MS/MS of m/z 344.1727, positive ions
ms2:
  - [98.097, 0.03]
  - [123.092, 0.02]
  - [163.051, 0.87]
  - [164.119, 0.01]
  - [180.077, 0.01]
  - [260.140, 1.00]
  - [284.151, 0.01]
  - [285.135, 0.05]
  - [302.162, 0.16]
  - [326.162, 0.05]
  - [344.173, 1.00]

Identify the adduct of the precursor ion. [M+H]+
Candidate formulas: C9H23ClFN9O2 (+2.0 ppm), C17H21N5O3 (+2.9 ppm), C14H25ClF3N3O (+4.7 ppm), C12H21F4N5O2 (+6.7 ppm); 42 CHNOPSFCl formulas within 10 ppm
Elemental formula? C17H21N5O3
What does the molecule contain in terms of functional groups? amide; pyridine
Give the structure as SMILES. c1cc(C(=O)NC)ncc1C(=O)N1CCCCCC1c1noc(C)n1
Molecule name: N-methyl-5-[2-(5-methyl-1,2,4-oxadiazol-3-yl)azepane-1-carbonyl]pyridine-2-carboxamide
Which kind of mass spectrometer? Bruker timsTOF Pro 2
CE: 20 eV
